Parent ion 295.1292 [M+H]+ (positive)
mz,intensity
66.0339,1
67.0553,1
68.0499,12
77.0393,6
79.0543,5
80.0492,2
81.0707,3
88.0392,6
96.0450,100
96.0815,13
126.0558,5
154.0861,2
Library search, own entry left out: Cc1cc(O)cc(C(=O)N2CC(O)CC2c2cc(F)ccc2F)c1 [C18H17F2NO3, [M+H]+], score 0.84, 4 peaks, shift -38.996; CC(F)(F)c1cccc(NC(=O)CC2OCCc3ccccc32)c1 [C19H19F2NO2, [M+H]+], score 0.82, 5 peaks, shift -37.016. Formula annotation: C14H18N2O5. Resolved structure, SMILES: Cc1cc(COCC(=O)N2C3CCC(C3)C2C(=O)O)no1. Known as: (1R,3S,4S)-2-{2-[(5-methyl-1,2-oxazol-3-yl)methoxy]acetyl}-2-azabicyclo[2.2.1]heptane-3-carboxylic acid. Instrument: Bruker timsTOF Pro 2. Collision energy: 60 eV. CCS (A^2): 164.9.
